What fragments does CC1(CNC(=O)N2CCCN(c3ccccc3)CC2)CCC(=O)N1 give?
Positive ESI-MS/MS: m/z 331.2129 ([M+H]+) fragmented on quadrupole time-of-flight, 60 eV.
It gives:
- less abundant, 5–30 %: 77.039 [C6H5+] 132.082 [C9H10N+]
- abundant, > 30 %: 106.066 [C7H8N+] 118.066 [C8H8N+] 120.082 [C8H10N+] 134.097 [C9H12N+] 174.116 [C11H14N2+] 175.088 [C10H11N2O+]
